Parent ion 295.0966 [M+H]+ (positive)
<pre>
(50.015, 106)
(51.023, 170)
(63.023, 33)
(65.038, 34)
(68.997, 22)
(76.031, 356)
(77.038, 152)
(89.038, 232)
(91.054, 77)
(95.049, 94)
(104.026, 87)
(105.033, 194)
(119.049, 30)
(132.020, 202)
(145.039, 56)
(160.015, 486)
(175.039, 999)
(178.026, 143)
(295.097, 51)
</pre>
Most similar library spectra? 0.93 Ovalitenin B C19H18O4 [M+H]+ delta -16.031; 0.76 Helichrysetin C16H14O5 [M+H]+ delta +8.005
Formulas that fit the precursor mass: C18H14O4 (+0.4 ppm), C16H16F2OS (+1.1 ppm), C13H15ClN4O2 (+3.3 ppm), C11H11F5N4 (-3.6 ppm); 22 CHNOPSFCl formulas within 5 ppm
Molecular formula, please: C18H14O4
Structurally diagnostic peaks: 105.033 = benzoyl, 77.038 = phenyl
Which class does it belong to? Linear 1,3-diarylpropanoids
Q: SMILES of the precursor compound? COc1c(C(=O)CC(=O)c2ccccc2)ccc2occc12
Known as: Pongamol
Instrument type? Orbitrap ID-X, MSn scans merged into one pseudo-MS2
Collision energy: NCE 20/30/40/60 merged
